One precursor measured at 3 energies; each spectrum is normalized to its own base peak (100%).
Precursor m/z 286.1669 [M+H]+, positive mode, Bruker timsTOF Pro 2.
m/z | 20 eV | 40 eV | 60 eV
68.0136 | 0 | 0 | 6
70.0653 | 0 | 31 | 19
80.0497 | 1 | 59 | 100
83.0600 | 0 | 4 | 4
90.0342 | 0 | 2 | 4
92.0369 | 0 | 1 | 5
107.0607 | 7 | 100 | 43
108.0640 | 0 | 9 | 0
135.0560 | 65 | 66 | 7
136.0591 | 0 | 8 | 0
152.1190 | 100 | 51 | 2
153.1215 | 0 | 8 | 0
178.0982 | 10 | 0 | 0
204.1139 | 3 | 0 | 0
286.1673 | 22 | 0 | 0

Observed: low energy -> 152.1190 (C8H14N3+) base peak; high energy -> 80.0497 (C5H6N+) base peak.
Suggest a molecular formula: C15H19N5O. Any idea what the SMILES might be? Cc1cnn(C2CCN(C(=O)c3c[nH]nc3C3CC3)C2)c1. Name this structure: 1-[1-(3-cyclopropyl-1H-pyrazole-4-carbonyl)pyrrolidin-3-yl]-4-methyl-1H-pyrazole.
